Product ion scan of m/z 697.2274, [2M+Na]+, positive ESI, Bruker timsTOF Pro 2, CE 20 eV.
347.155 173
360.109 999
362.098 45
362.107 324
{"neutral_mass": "337.1193", "formula": "C16H20ClN3O3"}
